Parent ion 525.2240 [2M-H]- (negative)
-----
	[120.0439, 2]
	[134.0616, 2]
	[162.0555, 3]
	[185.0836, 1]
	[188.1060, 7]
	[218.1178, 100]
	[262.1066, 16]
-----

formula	C14H17NO4
rdbe	7
smiles	COc1cc(CNC(=O)C2CC2C)ccc1C(=O)O
instrument	Bruker timsTOF Pro 2
collision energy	40 eV
ccs	230.0
